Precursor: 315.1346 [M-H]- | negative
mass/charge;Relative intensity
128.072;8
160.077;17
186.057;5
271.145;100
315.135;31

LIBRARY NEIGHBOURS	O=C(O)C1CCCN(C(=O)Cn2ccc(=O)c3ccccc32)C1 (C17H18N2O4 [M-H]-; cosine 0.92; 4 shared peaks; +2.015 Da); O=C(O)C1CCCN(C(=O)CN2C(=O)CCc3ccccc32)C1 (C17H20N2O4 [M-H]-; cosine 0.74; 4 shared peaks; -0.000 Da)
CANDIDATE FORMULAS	C17H20N2O4 (-1.4 ppm), C8H19F3N8S (+4.2 ppm), C20H19F3 (-6.4 ppm), C13H16N8O2 (+7.1 ppm); 46 CHNOPSFCl formulas within 10 ppm
FORMULA	C17H20N2O4
PRECURSOR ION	C17H19N2O4-
SMILES	O=C(O)CC1CCCN1C(=O)CN1C(=O)CCc2ccccc21
INSTRUMENT	Bruker timsTOF Pro 2
COLLISION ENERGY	20 eV
CCS	178.2
